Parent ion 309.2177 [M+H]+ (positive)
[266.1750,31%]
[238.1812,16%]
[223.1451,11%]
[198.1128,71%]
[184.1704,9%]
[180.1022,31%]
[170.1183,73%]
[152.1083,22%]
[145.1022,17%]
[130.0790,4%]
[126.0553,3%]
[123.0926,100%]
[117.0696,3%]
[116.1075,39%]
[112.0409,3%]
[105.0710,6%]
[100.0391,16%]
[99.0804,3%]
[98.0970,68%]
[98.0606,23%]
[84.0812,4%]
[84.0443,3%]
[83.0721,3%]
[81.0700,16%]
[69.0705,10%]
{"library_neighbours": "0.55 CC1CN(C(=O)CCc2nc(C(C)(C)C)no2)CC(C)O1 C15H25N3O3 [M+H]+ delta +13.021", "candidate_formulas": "C17H28N2O3 (+1.4 ppm), C11H29N6O2P (+4.7 ppm), C10H25FN8O2 (+6.4 ppm), C15H25FN6 (-6.6 ppm), C17H31ClF2 (+7.1 ppm); 14 CHNOPSFCl formulas within 10 ppm", "formula": "C17H28N2O3", "smiles": "CN1CC(C(=O)N2CCC(COC3CCCC3)CC2)CC1=O", "instrument": "Bruker timsTOF Pro 2", "collision_energy": "40 eV", "ccs": "179.2"}
